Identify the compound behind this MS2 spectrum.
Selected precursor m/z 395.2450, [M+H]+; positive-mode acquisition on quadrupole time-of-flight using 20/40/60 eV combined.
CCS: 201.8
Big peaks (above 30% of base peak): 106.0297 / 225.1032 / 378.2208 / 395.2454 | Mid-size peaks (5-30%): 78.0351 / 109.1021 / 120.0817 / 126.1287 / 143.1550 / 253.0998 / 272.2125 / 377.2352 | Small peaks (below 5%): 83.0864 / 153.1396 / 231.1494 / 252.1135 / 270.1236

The [M+H]+ assignment implies a neutral mass of 395.2450 - 1.0073 = 394.2377 Da.
Accurate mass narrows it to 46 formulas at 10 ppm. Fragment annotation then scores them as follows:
C20H31FN4O3 -0.7 ppm, 78%
C21H35N2O3P -2.0 ppm, 78%
C23H30N4O2 +2.1 ppm, 100%
C22H35ClN2O2 -2.5 ppm, 76%
C16H27FN10O +6.1 ppm, 77%
best_formula=C23H30N4O2 ppm_error=+2.1 rdbe=11
Which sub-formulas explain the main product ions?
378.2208 C23H28N3O2+, loss of ammonia (H3N)
377.2352 C23H29N4O+, loss of water (H2O)
225.1032 C14H13N2O+, loss of C9H18N2O
143.1550 C8H19N2+, loss of C15H12N2O2
126.1287 C8H16N+, loss of C15H15N3O2
106.0297 C6H4NO+, loss of C17H27N3O
78.0351 C5H4N+, loss of C18H27N3O2
Matched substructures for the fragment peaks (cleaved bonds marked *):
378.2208 *CC(NC(=O)C(Cc1ccccc1)NC(=O)c1cccnc1)C1CCCCC1
225.1032 *C(Cc1ccccc1)NC(=O)c1cccnc1
143.1550 *NC(CN)C1CCCCC1
126.1287 *C(CN)C1CCCCC1
The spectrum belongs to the C23H30N4O2 compound NCC(NC(=O)C(Cc1ccccc1)NC(=O)c1cccnc1)C1CCCCC1.
